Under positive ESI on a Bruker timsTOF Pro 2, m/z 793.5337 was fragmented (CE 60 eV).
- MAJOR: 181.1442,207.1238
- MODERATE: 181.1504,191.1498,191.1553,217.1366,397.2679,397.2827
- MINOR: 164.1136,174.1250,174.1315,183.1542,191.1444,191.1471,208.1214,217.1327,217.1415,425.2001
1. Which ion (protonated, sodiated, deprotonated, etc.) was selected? [2M+H]+
2. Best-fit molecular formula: C22H32N6O
3. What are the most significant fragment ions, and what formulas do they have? 397.2679 C22H33N6O+; 207.1238 C10H15N4O+; 191.1553 C12H19N2+; 181.1442 C9H17N4+
4. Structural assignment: O=C(NCCc1nnc2n1CCCCC2)NC1CCN(Cc2ccccc2)CC1
